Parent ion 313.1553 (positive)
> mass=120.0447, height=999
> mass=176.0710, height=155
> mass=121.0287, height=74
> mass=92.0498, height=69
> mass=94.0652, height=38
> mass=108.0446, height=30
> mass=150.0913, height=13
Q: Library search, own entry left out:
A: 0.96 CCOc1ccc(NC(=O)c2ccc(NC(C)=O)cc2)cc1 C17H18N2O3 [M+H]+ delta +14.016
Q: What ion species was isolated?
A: [M+H]+
Q: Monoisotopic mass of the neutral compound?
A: 312.1474
Q: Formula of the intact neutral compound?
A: C18H20N2O3
Q: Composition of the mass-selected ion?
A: C18H21N2O3+
Q: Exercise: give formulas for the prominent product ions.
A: 176.0710 C10H10NO2+; 121.0287 C7H5O2+; 120.0447 C7H6NO+; 108.0446 C6H6NO+; 94.0652 C6H8N+; 92.0498 C6H6N+
Q: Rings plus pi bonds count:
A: 10
Q: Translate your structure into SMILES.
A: CCOc1ccc(NC(=O)c2ccc(NC(=O)CC)cc2)cc1
Q: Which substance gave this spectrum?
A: N-(4-ethoxyphenyl)-4-propanamidobenzamide
Q: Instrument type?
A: Bruker timsTOF Pro 2
Q: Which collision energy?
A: 40 eV
Q: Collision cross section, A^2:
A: 183.9
